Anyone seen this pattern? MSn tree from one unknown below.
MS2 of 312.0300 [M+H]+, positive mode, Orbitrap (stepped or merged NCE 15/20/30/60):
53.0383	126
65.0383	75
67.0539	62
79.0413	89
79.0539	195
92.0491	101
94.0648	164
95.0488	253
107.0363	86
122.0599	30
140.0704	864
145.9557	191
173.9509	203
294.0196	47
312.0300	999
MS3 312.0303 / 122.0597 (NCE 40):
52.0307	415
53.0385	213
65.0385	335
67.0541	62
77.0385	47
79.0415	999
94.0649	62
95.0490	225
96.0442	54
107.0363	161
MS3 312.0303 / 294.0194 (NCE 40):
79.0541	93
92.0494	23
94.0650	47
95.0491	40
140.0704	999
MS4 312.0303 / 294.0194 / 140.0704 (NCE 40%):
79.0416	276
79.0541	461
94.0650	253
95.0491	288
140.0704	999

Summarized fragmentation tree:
C13H12Cl2N3O2+, minus C6H4Cl2N2O gives C7H8NO+
C13H12Cl2N3O2+, minus H2O gives C13H10Cl2N3O+
formula: C13H11Cl2N3O2
smiles: COc1cccc(CNC(=O)c2c(Cl)cncc2Cl)n1
